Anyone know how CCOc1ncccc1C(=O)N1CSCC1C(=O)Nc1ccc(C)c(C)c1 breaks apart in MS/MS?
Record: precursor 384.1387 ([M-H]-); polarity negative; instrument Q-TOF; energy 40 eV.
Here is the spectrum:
FAINT [0-5%]: 269.128 191.081 182.028. MODERATE [5-30%]: 163.052 120.082 94.030 205.062 176.022 241.097 209.038 145.041 215.082. INTENSE [30-100%]: 206.065 84.976.
